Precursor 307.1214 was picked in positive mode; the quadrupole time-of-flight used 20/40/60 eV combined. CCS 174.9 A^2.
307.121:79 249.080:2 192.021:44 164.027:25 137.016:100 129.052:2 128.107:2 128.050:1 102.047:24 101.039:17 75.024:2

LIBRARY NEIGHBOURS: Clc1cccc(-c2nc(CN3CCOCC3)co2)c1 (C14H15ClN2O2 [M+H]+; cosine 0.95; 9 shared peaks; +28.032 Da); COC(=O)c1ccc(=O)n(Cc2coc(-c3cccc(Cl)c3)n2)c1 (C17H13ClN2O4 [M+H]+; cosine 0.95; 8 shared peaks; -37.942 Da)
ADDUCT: [M+H]+
FORMULA: C16H19ClN2O2
FRAGMENTS: 192.021 C10H7ClNO+; 164.027 C9H7ClN+
SMILES: CC1CN(Cc2coc(-c3cccc(Cl)c3)n2)CC(C)O1
